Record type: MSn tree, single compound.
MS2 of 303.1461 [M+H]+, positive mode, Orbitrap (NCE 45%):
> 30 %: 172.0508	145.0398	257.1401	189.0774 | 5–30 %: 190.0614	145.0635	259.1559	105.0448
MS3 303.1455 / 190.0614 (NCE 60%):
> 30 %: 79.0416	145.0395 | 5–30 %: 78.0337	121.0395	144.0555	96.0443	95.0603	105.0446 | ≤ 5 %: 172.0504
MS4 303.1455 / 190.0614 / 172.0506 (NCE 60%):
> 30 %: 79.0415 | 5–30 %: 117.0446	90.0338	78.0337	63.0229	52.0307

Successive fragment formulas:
C15H19N4O3+, minus C6H11NO gives C9H8N3O2+, minus H2O gives C9H6N3O+
FORMULA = C15H18N4O3
SMILES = CCC(C)C(NC(=O)c1cnn(-c2cccnc2)c1)C(=O)O
